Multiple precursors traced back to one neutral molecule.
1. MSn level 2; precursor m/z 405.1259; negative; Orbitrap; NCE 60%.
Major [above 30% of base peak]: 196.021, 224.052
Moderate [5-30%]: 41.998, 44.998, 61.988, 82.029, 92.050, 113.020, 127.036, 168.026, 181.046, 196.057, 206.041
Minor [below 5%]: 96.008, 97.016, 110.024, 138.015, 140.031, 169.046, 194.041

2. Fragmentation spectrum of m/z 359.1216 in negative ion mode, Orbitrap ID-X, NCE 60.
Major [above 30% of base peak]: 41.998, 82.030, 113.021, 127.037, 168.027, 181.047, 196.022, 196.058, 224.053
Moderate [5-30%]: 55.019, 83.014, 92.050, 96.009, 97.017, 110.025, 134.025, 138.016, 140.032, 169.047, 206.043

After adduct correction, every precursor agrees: 360.1277 from 405.1259 as [M+HCOO]-; 360.1289 from 359.1216 as [M-H]-.
Neutral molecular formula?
C19H18F2N2O3
Determine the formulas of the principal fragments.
from the [M-H]- precursor, 224.053 C11H8F2NO2-, 181.047 C10H7F2O-, 127.037 C7H5F2-, 113.021 C6H3F2-, 82.030 C4H4NO-
Which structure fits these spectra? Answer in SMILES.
C(=O)(NCc1cc(F)cc(F)c1)C1CC(=O)N(c2ccc(OC)cc2)C1
Molecule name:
N-[(3,5-difluorophenyl)methyl]-1-(4-methoxyphenyl)-5-oxopyrrolidine-3-carboxamide
